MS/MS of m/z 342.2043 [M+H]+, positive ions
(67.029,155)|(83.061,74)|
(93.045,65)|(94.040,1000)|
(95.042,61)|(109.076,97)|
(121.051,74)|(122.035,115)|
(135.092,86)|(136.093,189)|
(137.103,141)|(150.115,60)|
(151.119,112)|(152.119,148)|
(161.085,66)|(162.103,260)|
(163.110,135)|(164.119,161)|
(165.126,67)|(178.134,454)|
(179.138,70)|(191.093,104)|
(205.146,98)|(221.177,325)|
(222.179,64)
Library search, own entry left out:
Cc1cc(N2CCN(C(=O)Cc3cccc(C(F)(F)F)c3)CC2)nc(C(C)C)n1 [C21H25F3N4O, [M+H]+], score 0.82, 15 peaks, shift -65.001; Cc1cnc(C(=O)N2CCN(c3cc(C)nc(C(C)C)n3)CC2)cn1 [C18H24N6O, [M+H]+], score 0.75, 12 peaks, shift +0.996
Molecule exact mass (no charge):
341.1964
Molecular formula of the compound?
C17H23N7O
Assigned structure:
O=C(c1nccnc1N)N1CCN(c2cc(C)nc(C(C)C)n2)CC1
Instrument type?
Bruker timsTOF Pro 2
Which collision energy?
60 eV
Collision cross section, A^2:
188.7
